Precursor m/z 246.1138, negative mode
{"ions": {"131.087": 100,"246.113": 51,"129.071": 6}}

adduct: [M-H]-
formula: C14H17NO3
fragments: 131.087 C10H11-, 129.071 C10H9-
smiles: CCN1C(=O)CC(C(=O)O)C1c1cccc(C)c1
instrument: Bruker timsTOF Pro 2
collision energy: 20/40/60 eV combined
ccs: 165.0
